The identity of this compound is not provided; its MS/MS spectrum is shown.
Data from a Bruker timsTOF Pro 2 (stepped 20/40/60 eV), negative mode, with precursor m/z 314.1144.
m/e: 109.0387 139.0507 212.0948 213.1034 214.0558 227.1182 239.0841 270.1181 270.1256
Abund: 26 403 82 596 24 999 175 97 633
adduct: [M-H]-
formula: C16H17N3O4
smiles: Cc1cc(C)cc(C(NC(=O)c2ccc(=O)n(C)n2)C(=O)O)c1
name: 2-(3,5-dimethylphenyl)-2-[(1-methyl-6-oxo-1,6-dihydropyridazin-3-yl)formamido]acetic acid
